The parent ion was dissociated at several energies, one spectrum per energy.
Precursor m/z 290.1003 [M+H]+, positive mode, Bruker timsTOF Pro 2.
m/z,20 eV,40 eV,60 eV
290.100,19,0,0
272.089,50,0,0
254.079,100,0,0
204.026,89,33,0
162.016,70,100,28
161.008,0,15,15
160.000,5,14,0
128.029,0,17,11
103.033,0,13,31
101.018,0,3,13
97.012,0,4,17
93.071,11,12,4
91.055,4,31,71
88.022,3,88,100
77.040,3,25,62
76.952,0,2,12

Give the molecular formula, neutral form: C11H19N3O2S2. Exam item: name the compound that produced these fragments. 1-(3-{[5-(ethylamino)-1,3,4-thiadiazol-2-yl]sulfanyl}-2-hydroxypropyl)cyclobutan-1-ol. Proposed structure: CCNc1nnc(SCC(O)CC2(O)CCC2)s1.
